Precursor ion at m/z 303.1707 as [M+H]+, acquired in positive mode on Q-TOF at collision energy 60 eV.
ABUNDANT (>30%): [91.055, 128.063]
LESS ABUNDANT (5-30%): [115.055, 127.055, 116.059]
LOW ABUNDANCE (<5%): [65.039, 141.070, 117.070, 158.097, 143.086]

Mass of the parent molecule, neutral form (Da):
302.1630
Formula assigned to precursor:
C17H23N2O3+
Top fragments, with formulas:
128.063 C10H8+, 115.055 C9H7+, 91.055 C7H7+
What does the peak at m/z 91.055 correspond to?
C7H7+
Loss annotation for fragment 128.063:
C7H15N2O3
Composition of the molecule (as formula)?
C17H22N2O3
From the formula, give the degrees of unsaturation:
8
SMILES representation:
O=C(NC1C2COCC21)N1CCC(CO)(c2ccccc2)C1
